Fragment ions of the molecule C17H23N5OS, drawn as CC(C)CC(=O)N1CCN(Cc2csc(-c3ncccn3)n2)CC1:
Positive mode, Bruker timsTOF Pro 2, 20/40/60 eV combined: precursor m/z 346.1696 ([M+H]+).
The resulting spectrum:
small [0-5%]: 178.044 [C8H8N3S+] 164.028 [C7H6N3S+] 219.071 [C10H11N4S+]. medium [5-30%]: 70.996 106.041. large [30-100%]: 176.028 [C8H6N3S+] 262.113 [C12H16N5S+] 346.170 [C17H24N5OS+].
CCS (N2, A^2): 189.7
